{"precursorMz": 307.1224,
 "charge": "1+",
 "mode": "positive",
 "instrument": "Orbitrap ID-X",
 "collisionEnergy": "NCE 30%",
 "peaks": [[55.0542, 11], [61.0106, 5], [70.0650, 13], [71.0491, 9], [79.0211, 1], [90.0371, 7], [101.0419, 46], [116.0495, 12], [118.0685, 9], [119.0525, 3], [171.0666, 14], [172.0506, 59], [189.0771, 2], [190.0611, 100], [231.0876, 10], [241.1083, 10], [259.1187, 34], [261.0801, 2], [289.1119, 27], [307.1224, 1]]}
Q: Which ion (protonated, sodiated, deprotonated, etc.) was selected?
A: [M+H]+
Q: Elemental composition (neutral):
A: C14H18N4O2S
Q: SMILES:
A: C(O)C(CCSC)NC(=O)c1cc(-c2ccccn2)n[nH]1
